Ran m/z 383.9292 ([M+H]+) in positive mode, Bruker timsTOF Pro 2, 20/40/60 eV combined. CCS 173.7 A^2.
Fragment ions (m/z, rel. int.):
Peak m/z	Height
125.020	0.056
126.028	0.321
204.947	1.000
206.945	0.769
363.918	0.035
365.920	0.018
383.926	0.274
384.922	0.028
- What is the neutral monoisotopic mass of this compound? 382.9209
- Assign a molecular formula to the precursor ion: C10H9BrF2N3O2S2+
- What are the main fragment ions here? 204.947 C7H4BrF2+, 126.028 C7H4F2+, 125.020 C7H3F2+
- Which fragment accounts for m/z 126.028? C7H4F2+
- Name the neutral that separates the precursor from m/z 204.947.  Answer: C3H5N3O2S2
- What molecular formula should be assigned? C10H8BrF2N3O2S2
- IHD? 7
- Functional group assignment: aniline nitrogen; sulfonamide; benzene ring; thiazole; aryl fluoride; aryl bromide
- Structure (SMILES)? NS(=O)(=O)c1cnc(NCc2cc(F)c(F)cc2Br)s1
